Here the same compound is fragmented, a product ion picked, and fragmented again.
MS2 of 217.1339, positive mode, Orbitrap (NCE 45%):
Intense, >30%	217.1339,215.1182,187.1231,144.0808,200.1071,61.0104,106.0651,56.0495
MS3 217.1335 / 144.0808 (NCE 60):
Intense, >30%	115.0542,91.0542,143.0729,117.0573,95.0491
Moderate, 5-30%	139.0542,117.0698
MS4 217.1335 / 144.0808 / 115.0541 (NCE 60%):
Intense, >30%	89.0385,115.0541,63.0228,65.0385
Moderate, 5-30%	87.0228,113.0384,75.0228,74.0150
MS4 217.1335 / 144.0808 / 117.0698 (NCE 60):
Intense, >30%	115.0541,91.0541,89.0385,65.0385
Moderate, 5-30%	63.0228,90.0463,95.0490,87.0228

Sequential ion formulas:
C13H17N2O+, minus C3H7NO gives C10H10N+, minus CH3N gives C9H7+
C13H17N2O+, minus C3H7NO gives C10H10N+, minus CHN gives C9H9+
What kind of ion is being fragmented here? [M+H]+. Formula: C13H16N2O. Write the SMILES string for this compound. O=C1Nc2ccccc2CC12CCNCC2.
